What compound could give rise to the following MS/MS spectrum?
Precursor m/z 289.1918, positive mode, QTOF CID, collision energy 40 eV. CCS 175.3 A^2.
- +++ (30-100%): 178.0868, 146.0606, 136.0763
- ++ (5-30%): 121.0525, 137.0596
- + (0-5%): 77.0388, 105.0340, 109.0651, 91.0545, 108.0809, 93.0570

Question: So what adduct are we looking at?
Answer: [M+H]+
Question: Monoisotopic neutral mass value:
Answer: 288.1838
Question: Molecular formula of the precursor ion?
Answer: C17H25N2O2+
Question: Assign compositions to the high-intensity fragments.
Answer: 178.0868 C10H12NO2+, 146.0606 C9H8NO+, 136.0763 C8H10NO+, 121.0525 C7H7NO+, 109.0651 C7H9O+, 105.0340 C7H5O+, 91.0545 C7H7+, 77.0388 C6H5+
Question: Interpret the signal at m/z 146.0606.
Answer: C9H8NO+
Question: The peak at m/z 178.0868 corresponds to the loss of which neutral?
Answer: C7H13N
Question: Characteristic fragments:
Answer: 91.0545 = benzyl/tropylium, 77.0388 = phenyl
Question: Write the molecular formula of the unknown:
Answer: C17H24N2O2
Question: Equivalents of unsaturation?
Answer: 7
Question: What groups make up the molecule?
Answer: amide, methoxy, secondary amine, benzene ring
Question: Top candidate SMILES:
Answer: COc1ccc(CNC2CC3CCC2C3)cc1NC(C)=O
